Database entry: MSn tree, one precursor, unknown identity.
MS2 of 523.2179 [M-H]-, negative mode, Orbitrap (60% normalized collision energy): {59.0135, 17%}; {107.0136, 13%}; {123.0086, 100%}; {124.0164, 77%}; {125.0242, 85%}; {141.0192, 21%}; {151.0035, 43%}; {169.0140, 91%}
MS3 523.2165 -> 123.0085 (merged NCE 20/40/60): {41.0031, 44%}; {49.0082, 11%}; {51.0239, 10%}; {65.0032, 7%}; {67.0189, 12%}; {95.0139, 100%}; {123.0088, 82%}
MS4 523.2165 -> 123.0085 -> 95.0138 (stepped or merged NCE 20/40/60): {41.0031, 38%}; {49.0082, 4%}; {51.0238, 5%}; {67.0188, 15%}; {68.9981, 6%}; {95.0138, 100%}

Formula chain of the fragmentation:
C26H35O11- -(C20H32O8)-> C6H3O3- -(CO)-> C5H3O2-
{"formula": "C26H36O11", "class": "Lipids and lipid-like molecules > Fatty Acyls > Fatty acyl glycosides", "smiles": "CC1=CC(=O)CC(C)(C)C1CCC(C)OC1OC(COC(=O)c2cc(O)c(O)c(O)c2)C(O)C(O)C1O"}
